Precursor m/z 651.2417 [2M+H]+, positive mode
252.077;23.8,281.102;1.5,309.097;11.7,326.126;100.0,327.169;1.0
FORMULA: C16H15N5O3
PRECURSOR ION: C32H31N10O6+
RDBE: 12
SMILES: Cn1c(=O)[nH]c2ncc(-c3cccc(C(=O)NCC(N)=O)c3)cc21
INSTRUMENT: Bruker timsTOF Pro 2
COLLISION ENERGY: 40 eV
CCS: 245.1
